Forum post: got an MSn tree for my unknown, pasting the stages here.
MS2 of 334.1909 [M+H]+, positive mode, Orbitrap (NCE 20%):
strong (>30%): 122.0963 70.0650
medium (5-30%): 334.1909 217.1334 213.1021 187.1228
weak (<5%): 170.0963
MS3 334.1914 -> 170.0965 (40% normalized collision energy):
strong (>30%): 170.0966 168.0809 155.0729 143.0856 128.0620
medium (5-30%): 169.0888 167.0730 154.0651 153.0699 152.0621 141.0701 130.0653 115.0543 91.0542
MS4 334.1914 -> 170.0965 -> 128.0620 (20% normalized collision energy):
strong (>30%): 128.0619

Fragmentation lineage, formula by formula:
C21H24N3O+ -(C9H12N2O)-> C12H12N+ -(C2H4N)-> C10H8+
FORMULA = C21H23N3O
SMILES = CCc1ccc(NC(=O)N2CCCC2C(C#N)c2ccccc2)cc1
